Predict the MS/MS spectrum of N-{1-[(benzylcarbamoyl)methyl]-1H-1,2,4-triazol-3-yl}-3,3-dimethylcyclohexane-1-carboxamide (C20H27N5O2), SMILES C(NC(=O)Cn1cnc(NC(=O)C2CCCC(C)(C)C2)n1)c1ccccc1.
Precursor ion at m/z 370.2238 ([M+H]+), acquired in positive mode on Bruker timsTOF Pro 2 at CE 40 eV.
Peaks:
W, 0-5%: [154.0730 [C5H8N5O+]]
M, 5-30%: [111.1172 [C8H15+]	242.1042 [C12H12N5O+]	352.2141 [C20H26N5O+]	370.2251 [C20H28N5O2+]]
S, 30-100%: [91.0545 [C7H7+]	232.1202 [C11H14N5O+]]
CCS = 207.5
